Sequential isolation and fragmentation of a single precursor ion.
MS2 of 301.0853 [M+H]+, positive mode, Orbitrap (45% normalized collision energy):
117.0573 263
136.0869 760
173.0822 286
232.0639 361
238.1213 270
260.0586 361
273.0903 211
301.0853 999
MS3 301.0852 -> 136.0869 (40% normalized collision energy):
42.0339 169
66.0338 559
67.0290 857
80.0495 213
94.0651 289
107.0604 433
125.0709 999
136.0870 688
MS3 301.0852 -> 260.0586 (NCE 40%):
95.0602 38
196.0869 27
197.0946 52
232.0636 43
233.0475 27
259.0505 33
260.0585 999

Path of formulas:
C15H14ClN4O+ -(C2H3N)-> C13H11ClN3O+
Q: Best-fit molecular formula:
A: C15H13ClN4O
Q: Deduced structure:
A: Cc1cc(C)n(-c2nccnc2Oc2ccc(Cl)cc2)n1
Q: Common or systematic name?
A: 2-(4-chlorophenoxy)-3-(3,5-dimethyl-1H-pyrazol-1-yl)pyrazine
